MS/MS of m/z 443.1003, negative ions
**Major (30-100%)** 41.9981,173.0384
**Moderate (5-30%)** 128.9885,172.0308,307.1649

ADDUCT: [M-H]-
FORMULA: C18H19F3N4O4S
FRAGMENTS: 41.9981 CNO-
SMILES: CN(C)S(=O)(=O)c1c[nH]c(C(=O)N2CCNC(=O)C2c2ccc(C(F)(F)F)cc2)c1
INSTRUMENT: Orbitrap ID-X
COLLISION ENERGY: 60% (normalized)
